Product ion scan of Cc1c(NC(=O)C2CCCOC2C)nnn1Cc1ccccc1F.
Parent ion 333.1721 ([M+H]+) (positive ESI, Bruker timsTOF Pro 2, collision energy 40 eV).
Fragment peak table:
above 30% of base peak | 109.0450 [C7H6F+]
5-30% | 83.0308 / 207.1058 [C10H12FN4+]
below 5% | 99.0813 [C6H11O+]
